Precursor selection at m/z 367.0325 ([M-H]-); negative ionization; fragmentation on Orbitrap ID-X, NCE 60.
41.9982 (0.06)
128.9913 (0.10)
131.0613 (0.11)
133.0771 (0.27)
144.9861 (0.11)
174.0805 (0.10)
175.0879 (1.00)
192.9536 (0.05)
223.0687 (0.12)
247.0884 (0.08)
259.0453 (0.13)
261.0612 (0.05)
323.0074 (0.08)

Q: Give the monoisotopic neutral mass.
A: 368.0398
Q: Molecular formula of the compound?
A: C16H14ClFN2O3S
Q: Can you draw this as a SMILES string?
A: Fc1cc(Cl)cc(S(=O)(=O)Nc2ccc3c(c2)CN(C(C)=O)C3)c1
